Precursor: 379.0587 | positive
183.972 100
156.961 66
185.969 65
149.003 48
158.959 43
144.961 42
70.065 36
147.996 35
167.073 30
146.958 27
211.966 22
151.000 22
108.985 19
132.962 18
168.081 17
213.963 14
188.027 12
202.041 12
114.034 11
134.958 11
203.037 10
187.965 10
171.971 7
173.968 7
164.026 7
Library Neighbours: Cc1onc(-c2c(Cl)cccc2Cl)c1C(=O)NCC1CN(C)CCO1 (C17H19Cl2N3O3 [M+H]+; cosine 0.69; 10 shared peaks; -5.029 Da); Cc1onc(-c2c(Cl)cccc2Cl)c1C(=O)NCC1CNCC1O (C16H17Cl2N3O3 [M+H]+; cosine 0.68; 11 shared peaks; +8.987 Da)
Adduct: [M+H]+
Neutral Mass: 378.0511
Formula: C14H12Cl2N8O
Fragments: 144.961 C6H3Cl2+; 108.985 C6H2Cl+; 70.065 C4H8N+
Diagnostic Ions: 70.065 = pyrrolinium (proline/pyrrolidine immonium)
Groups: amide, benzene ring, pyrrolidine, aryl chloride
Smiles: O=C(c1cnnn1-c1cccc(Cl)c1Cl)N1CCCC1c1nnn[nH]1
Instrument: Bruker timsTOF Pro 2
Collision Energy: 60 eV
Ccs: 179.7
